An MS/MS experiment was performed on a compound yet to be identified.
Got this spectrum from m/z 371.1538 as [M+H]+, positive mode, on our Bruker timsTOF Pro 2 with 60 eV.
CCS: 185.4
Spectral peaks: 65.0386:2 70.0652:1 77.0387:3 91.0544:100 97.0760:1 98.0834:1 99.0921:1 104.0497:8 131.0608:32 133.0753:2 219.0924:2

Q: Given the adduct [M+H]+, what is the neutral mass? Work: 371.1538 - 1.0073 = 370.1465 Da.
A 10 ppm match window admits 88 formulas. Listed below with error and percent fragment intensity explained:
C17H16F2N8 -0.2 ppm, 100%
C19H22N4O2S +0.5 ppm, 100%
C27H18N2 -1.3 ppm, 100%
NOTE: C19H22N4O2S and C27H18N2 tie on coverage -> reporting C19H22N4O2S (+0.5 ppm, RDBE 11)
Main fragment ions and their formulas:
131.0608 C8H7N2+, loss of C11H16N2O2S
91.0544 C7H7+, loss of C12H16N4O2S; benzyl/tropylium
Fragment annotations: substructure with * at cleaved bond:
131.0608 *Cc1nc2ccccc2[nH]1
91.0544 *Cc1ccccc1
Pretty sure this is O=S(=O)(Cc1ccccc1)N1CCN(Cc2nc3ccccc3[nH]2)CC1 - formula checks out as C19H22N4O2S.
